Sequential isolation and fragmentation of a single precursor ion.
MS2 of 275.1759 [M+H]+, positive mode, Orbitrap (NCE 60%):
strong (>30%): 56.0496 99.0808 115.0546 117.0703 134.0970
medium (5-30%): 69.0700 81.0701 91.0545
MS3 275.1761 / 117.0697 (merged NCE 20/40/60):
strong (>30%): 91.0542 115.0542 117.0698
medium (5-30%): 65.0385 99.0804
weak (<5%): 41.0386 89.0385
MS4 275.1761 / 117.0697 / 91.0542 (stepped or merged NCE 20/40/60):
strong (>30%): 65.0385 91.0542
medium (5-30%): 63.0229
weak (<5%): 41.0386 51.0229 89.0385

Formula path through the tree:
C16H23N2O2+, minus C7H14N2O2 gives C9H9+, minus C2H2 gives C7H7+
Q: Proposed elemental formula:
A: C16H22N2O2
Q: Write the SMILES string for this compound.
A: O=C(NCC1CCOCC1)NC1(c2ccccc2)CC1
